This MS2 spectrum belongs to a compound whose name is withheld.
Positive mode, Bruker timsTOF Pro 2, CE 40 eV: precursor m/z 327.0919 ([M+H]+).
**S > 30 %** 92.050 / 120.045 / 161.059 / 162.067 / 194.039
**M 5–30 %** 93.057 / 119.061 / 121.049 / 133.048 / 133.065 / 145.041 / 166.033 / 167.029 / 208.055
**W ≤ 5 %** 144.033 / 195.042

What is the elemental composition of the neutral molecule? C16H14N4O2S. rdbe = 12. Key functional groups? amide; methoxy; benzene ring; pyridine. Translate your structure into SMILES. COc1cccc(-c2nsc(NC(=O)c3cccnc3C)n2)c1.
